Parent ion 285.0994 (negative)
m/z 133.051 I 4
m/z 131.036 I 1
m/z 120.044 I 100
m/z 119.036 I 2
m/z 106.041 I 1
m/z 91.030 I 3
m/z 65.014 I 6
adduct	[M-H]-
candidate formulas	C14H14N4O3 (+0.3 ppm), C10H19FO8 (+1.0 ppm), C11H18ClF3N2O (+2.4 ppm); 17 CHNOPSFCl formulas within 5 ppm
formula	C14H14N4O3
fragments	133.051 C6H5N4-, 120.044 C5H4N4-, 91.030 C5H3N2-
smiles	COc1cc2c(cc1CNc1n[nH]c(C)c1C#N)OCO2
instrument	Orbitrap ID-X
collision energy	NCE 60%
